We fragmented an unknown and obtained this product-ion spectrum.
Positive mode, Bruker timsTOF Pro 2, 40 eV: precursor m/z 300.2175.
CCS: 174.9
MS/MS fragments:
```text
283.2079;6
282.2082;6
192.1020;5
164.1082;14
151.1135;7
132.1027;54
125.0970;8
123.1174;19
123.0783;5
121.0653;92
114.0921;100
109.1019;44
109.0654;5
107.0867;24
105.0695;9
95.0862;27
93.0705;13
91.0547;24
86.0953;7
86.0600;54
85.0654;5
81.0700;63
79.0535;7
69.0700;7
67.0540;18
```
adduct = [M+H]+
formula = C16H29NO4
smiles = CC(C)C1CC(CC(=O)N2CCOC(C(C)O)C2)CCO1
